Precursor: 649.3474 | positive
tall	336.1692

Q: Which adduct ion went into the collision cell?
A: [2M+Na]+
Q: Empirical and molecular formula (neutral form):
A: C18H23N3O2
Q: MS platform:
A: Bruker timsTOF Pro 2
Q: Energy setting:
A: stepped 20/40/60 eV
Q: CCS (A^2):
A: 250.6
